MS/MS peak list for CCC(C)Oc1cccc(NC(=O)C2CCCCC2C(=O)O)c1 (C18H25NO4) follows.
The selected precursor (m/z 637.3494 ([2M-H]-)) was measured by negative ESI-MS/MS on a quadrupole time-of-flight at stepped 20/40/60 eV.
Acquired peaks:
318.1710 999 C18H24NO4-
153.0557 137 C8H9O3-
300.1605 89 C18H22NO3-
164.1079 69 C10H14NO-
274.1811 67 C17H24NO2-
272.1654 23 C17H22NO2-
